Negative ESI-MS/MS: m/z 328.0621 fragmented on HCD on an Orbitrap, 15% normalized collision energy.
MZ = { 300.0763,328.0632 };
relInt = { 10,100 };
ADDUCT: [M+Cl]-
FORMULA: C12H12FN5O3
